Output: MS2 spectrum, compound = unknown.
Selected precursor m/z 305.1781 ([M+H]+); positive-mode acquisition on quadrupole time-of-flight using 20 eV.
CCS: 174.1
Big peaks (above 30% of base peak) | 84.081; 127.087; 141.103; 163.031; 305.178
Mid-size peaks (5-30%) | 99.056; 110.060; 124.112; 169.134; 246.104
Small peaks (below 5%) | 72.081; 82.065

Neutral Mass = 304.1699
Formula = C16H21FN4O
Groups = secondary amine, benzene ring, piperidine, aryl fluoride
Smiles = CC(C)NC1CCN(c2nc(-c3ccc(F)cc3)no2)CC1
